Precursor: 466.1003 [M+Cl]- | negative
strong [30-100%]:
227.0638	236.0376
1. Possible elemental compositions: C24H21N3O3S (+1.2 ppm), C13H24ClF2N7O3S (-2.1 ppm), C16H31ClNO6PS (+2.5 ppm); 108 CHNOPSFCl formulas within 5 ppm
2. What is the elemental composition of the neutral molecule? C24H21N3O3S
3. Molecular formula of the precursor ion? C24H21ClN3O3S-
4. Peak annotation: 236.0376 C11H10NO3S-
5. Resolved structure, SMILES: COc1ccccc1NC(=O)CC1SC(=Nc2ccccc2)N(c2ccccc2)C1=O
6. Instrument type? Orbitrap ID-X
7. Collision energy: NCE 15%
